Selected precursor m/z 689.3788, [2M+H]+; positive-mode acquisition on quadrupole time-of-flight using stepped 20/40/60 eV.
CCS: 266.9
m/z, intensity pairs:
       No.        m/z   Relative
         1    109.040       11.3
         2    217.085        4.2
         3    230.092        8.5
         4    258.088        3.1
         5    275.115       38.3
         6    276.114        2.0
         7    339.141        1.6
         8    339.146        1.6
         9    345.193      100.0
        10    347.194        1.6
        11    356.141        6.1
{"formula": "C18H24N4O3", "smiles": "CC(C)C(C)NC(=O)COc1ccc(NC(=O)c2cnn(C)c2)cc1"}
